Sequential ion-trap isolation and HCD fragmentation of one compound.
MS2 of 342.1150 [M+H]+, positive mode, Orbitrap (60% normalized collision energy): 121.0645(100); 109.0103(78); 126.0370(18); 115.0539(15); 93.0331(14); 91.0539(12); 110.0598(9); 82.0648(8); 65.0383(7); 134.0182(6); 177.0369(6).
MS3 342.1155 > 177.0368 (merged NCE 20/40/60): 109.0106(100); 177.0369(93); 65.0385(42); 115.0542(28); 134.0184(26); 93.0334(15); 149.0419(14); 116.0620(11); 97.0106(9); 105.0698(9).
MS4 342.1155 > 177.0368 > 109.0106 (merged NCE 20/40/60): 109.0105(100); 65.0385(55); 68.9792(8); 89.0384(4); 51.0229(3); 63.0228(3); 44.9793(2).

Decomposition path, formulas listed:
C19H20NO3S+ -(C9H11NO2)-> C10H9OS+ -(C4H4O)-> C6H5S+
Suggest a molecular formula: C19H19NO3S. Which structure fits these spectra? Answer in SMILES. COc1cccc(CC(=O)NCC(c2ccco2)c2cccs2)c1.
